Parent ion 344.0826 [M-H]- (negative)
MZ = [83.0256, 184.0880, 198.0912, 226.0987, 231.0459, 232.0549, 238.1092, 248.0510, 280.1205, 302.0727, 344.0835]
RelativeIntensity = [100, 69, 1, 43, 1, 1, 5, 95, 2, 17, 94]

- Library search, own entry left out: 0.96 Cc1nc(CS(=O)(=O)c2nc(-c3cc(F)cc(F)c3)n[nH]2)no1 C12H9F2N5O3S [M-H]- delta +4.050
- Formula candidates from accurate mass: C15H15N5O3S (+0.9 ppm), C13H17F5NO2P (-5.3 ppm), C9H17ClF5N3O3 (+5.8 ppm); 86 CHNOPSFCl formulas within 10 ppm
- Determine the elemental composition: C15H15N5O3S
- Which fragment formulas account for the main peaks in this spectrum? 248.0510 C11H10N3O2S-, 184.0880 C11H10N3-, 83.0256 C3H3N2O-
- Enter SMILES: Cc1nc(CS(=O)(=O)c2nc(-c3ccc4c(c3)CCC4)n[nH]2)no1
- Which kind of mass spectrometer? Bruker timsTOF Pro 2
- Collision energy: 20/40/60 eV combined
- Collision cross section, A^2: 185.9
